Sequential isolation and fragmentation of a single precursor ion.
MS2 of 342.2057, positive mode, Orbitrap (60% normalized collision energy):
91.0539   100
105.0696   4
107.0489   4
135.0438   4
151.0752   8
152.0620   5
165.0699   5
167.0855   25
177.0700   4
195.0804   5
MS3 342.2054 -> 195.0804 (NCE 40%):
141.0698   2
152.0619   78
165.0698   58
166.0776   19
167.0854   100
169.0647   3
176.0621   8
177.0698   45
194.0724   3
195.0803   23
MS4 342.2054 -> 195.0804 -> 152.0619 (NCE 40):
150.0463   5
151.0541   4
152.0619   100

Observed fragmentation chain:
C21H28NO3+ -(C7H17NO2)-> C14H11O+ -(C2H3O)-> C12H8+
Question: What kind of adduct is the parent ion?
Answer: [M+H]+
Question: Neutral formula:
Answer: C21H27NO3
Question: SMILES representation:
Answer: CCOc1cccc(CNCC2CCCO2)c1OCc1ccccc1
